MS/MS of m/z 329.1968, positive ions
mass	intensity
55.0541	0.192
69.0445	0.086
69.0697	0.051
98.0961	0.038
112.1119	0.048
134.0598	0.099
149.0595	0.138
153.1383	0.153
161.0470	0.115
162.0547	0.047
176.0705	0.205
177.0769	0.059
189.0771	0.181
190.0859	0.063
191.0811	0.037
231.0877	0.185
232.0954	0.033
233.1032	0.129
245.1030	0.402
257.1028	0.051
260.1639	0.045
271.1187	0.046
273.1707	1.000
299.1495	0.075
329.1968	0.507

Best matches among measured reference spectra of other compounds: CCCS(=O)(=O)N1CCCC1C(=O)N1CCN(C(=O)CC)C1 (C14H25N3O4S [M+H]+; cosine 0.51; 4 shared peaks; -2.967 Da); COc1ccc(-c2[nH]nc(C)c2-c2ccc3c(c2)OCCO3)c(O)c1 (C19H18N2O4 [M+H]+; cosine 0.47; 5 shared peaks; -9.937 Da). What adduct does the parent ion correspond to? [M+H]+. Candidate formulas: C14H29FO7 (-0.6 ppm), C18H24N4O2 (-1.2 ppm), C11H21FN10O (+3.5 ppm), C12H30Cl2N6 (-4.2 ppm); 17 CHNOPSFCl formulas within 5 ppm. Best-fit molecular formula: C18H24N4O2. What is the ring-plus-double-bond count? 9. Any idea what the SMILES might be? O1CCOc2ccc(-c3nnc(N4CCC(C)C(C)C4)n3C)cc21. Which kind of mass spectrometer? Orbitrap ID-X. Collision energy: NCE 60.
